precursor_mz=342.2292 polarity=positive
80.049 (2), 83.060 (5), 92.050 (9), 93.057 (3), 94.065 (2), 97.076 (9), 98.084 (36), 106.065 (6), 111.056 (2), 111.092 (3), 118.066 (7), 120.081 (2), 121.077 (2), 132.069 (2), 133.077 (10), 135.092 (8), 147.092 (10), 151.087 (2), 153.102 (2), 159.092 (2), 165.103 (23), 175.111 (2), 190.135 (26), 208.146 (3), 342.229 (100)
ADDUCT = [M+H]+
CANDIDATE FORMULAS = C19H27N5O (+1.1 ppm), C19H35NS2 (+2.4 ppm), C14H27F4N5 (+4.9 ppm), C16H31N5OS (-8.8 ppm); 19 CHNOPSFCl formulas within 10 ppm
FORMULA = C19H27N5O
PRECURSOR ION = C19H28N5O+
FRAGMENTS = 190.135 C11H16N3+, 165.103 C9H13N2O+, 147.092 C9H11N2+, 133.077 C8H9N2+, 98.084 C5H10N2+
SMILES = Cn1ccnc1C1OCCC1CN1CCN(Cc2ccccn2)CC1
INSTRUMENT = Bruker timsTOF Pro 2
COLLISION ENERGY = 20/40/60 eV combined
CCS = 181.9
